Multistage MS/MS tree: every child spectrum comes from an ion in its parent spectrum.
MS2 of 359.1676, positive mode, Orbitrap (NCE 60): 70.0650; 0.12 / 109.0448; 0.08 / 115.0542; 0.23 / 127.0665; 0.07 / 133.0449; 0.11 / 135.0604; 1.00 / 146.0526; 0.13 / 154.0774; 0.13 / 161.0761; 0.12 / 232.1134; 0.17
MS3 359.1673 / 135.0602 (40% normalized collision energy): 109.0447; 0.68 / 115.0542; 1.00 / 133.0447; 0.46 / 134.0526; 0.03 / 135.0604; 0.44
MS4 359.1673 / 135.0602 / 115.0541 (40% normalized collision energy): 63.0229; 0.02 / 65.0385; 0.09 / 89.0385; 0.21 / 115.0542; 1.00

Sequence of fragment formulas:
C19H21F2N4O+, minus C10H13FN4O gives C9H8F+, minus FH gives C9H7+
ADDUCT: [M+H]+
FORMULA: C19H20F2N4O
SMILES: Cc1ncnc(N2CCN(C(=O)C3(c4ccc(F)cc4)CC3)CC2)c1F
